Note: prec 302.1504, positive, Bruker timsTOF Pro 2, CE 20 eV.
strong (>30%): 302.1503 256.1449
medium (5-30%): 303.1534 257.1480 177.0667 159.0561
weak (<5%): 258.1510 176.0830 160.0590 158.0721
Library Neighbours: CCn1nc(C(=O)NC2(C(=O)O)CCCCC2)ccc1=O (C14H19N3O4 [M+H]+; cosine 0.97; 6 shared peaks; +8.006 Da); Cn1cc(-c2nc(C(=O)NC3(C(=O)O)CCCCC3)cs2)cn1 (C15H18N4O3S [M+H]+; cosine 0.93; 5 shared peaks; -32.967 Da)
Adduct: [M+H]+
Formula: C16H19N3O3
Fragments: 256.1449 C15H18N3O+, 176.0830 C9H10N3O+, 159.0561 C9H7N2O+, 158.0721 C9H8N3+
Rdbe: 9
Smiles: Cc1ccn2cc(C(=O)NC3(C(=O)O)CCCCC3)nc2c1
